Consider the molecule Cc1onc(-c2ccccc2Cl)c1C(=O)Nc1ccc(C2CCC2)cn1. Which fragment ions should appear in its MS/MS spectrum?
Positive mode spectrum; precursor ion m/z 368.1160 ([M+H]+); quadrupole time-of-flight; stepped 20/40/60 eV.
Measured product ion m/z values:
104.0497=7 111.0001=6 121.0766=14 123.0000=6 147.0560=5 149.1083=10 150.0113=29 178.0064=100 194.0372=5 199.0871=5 220.0165=5 280.0642=7 308.0948=7 368.1169=87
